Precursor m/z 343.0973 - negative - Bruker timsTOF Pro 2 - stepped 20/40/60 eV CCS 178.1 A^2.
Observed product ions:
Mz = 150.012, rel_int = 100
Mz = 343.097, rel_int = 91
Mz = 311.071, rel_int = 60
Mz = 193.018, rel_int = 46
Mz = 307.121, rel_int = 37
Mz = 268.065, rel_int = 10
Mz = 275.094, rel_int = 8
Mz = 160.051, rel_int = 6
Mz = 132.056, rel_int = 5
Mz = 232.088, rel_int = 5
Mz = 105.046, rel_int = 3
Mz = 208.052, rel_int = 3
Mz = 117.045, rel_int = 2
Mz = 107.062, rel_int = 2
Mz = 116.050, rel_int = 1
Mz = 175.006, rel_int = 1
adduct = [M-H]-
formula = C17H17ClN4O2
smiles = COC1CC(c2ncc[nH]2)N(C(=O)c2[nH]c3ccccc3c2Cl)C1
